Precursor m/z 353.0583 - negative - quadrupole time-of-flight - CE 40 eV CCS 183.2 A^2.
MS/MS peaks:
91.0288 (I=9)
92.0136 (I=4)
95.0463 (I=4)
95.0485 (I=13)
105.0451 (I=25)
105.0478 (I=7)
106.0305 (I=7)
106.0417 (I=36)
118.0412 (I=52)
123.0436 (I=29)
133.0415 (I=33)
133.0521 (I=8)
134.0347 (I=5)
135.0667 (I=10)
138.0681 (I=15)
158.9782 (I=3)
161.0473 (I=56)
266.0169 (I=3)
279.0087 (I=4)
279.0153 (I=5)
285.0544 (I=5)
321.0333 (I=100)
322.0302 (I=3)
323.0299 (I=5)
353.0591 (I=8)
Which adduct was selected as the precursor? [M-H]-. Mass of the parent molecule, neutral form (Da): 354.0650. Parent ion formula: C15H15Cl2N4O2-. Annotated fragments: 321.0333 C14H11Cl2N4O-; 161.0473 C7H5N4O-; 133.0415 C7H5N2O-; 118.0412 C6H4N3-; 106.0417 C5H4N3-. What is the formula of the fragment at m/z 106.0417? C5H4N3-. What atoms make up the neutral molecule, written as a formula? C15H16Cl2N4O2. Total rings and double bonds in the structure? 9. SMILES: COC1CN(C(=O)c2ccc(C)c(Cl)c2Cl)CC1c1c[nH]nn1.
